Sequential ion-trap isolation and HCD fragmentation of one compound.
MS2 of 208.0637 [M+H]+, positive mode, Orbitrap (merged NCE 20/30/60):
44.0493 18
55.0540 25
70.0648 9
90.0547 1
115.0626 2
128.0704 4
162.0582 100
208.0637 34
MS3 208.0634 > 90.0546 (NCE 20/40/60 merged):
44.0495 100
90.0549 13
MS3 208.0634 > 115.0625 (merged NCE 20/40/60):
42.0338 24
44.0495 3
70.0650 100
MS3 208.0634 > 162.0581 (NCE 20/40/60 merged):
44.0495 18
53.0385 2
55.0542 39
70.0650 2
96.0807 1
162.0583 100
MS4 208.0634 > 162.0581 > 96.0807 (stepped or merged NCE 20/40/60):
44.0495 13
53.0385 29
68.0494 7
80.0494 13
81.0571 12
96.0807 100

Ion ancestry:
C7H14NO4S+ -(C4H6O2S)-> C3H8NO2+
C7H14NO4S+ -(C2H5O2S)-> C5H9NO2+
C7H14NO4S+ -(CH2O2)-> C6H12NO2S+ -(H2O2S)-> C6H10N+
- Write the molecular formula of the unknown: C7H13NO4S
- Top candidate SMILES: CN(CC(=O)O)C1CCS(=O)(=O)C1
